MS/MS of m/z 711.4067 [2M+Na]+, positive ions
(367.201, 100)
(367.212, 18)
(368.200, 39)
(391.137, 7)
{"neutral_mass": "344.2100", "formula": "C20H28N2O3", "instrument": "Bruker timsTOF Pro 2", "collision_energy": "60 eV", "ccs": "254.0"}
